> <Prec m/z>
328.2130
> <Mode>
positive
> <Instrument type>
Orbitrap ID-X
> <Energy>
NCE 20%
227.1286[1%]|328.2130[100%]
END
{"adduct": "[M+H]+", "candidate_formulas": "C18H25N5O (-0.6 ppm), C10H29N7O3S (+1.4 ppm), C15H26FN5O2 (-4.1 ppm), C15H31F2NO2S (+4.2 ppm); 9 CHNOPSFCl formulas within 5 ppm", "formula": "C18H25N5O", "smiles": "c1cn2nc(C3CC3)cc2c(NC2CCN(C3CCOCC3)C2)n1"}
